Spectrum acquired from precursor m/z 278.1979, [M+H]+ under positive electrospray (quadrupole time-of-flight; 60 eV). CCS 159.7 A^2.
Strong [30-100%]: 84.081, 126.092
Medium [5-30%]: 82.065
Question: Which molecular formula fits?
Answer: C14H23N5O
Question: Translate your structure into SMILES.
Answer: CC(=O)N(CC1CCCN1Cc1ncnn1C)C1CC1
Question: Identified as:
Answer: N-cyclopropyl-N-({1-[(1-methyl-1H-1,2,4-triazol-5-yl)methyl]pyrrolidin-2-yl}methyl)acetamide
